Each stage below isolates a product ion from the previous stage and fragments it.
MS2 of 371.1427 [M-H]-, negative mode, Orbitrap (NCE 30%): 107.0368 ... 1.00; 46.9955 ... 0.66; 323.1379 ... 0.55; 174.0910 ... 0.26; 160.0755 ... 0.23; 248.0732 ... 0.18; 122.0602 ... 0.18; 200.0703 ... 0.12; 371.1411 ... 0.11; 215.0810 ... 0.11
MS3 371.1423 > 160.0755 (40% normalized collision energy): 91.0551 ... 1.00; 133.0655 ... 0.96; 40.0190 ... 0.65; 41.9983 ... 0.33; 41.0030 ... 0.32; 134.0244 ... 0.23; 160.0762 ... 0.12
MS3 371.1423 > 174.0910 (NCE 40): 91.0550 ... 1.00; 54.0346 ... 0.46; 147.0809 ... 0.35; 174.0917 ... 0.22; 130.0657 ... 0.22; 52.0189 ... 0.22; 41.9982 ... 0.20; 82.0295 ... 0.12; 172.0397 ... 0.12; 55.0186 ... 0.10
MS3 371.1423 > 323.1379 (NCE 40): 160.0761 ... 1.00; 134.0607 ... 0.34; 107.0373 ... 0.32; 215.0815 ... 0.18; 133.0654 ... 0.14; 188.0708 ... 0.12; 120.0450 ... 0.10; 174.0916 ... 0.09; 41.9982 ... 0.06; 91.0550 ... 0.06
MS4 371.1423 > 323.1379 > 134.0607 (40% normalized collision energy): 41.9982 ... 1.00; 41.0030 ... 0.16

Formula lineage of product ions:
C20H23N2O3S- -(CH4S)-> C19H19N2O3- -(C11H11NO2)-> C8H8NO-
FORMULA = C20H24N2O3S
SMILES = COc1ccc(NC(=O)C(CCSC)NC(=O)c2ccc(C)cc2)cc1
